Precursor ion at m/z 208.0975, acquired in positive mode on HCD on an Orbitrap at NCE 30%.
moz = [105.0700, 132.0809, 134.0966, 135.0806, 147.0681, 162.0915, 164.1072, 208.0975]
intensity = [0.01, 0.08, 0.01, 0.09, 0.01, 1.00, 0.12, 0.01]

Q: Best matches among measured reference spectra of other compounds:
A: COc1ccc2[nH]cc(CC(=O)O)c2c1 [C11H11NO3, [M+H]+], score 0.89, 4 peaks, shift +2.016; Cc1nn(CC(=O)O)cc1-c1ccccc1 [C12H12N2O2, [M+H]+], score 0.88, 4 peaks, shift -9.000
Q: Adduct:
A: [M+H]+
Q: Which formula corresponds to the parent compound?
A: C11H13NO3
Q: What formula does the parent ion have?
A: C11H14NO3+
Q: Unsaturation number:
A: 6
Q: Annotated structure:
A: COc1cccc2c1CCNC2C(=O)O
